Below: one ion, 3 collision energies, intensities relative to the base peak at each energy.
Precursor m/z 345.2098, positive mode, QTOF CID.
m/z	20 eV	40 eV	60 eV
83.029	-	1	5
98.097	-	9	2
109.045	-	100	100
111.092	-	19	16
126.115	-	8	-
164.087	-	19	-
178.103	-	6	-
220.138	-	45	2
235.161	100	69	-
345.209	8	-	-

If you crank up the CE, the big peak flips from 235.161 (C14H20FN2+) to 109.045 (C7H6F+).
- Precursor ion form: [M+H]+
- Give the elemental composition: C19H25FN4O
- Predicted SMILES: CC1CN(Cc2ccc(F)cc2)CCN1C(C)c1nc(C2CC2)no1
